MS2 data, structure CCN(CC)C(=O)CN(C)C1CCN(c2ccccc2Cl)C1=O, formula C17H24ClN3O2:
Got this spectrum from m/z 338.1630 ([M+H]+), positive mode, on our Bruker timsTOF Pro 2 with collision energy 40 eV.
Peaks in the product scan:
70.065(45) = C4H8N+
72.081(257) = C4H10N+
130.065(25) = C9H8N+
138.011(207) = C7H5ClN+
140.027(43) = C7H7ClN+
166.042(125) = C9H9ClN+
171.150(109) = C9H19N2O+
194.037(132) = C10H9ClNO+
209.085(960) = C11H14ClN2+
237.079(1000) = C12H14ClN2O+
